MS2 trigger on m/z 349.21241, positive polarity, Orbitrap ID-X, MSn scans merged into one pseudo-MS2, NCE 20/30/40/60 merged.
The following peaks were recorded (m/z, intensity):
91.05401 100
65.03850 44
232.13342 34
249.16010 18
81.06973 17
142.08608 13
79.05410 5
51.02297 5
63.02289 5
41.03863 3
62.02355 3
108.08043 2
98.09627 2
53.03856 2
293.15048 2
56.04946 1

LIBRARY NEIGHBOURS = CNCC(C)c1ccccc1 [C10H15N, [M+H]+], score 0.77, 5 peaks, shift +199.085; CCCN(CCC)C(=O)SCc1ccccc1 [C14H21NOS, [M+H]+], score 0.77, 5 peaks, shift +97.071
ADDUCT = [M+H]+
FORMULA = C19H28N2O4
FRAGMENTS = 232.13342 C14H18NO2+; 91.05401 C7H7+; 65.03850 C5H5+
RDBE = 7
SMILES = O=C(NC1CCCC(NC(=O)OC(C)(C)C)C1)OCc1ccccc1
